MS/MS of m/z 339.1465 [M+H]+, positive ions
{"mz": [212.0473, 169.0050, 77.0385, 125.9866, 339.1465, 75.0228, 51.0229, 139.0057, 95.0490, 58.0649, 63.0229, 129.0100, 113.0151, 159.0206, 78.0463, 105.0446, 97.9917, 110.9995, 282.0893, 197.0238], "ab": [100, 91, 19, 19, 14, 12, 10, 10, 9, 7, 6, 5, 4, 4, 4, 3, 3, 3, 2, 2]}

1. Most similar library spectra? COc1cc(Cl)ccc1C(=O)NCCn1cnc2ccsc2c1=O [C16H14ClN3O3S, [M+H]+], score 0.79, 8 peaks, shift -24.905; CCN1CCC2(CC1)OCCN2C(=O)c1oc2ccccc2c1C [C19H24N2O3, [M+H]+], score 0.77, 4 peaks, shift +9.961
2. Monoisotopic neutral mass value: 338.1397
3. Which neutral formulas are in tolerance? C17H23ClN2O3 (-1.5 ppm), C16H15FN8 (-3.4 ppm), C10H23ClN8OS (-3.5 ppm), C9H20FN8O3P (+3.6 ppm), C14H24ClFN2O4 (-4.8 ppm); 27 CHNOPSFCl formulas within 5 ppm
4. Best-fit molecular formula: C17H23ClN2O3
5. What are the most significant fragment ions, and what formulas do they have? 212.0473 C10H11ClNO2+, 169.0050 C8H6ClO2+, 77.0385 C6H5+
6. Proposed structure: CCN1CCC2(CC1)OCCN2C(=O)c1ccc(OC)c(Cl)c1
7. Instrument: Orbitrap ID-X, MSn scans merged into one pseudo-MS2
8. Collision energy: merged NCE 20/30/40/60
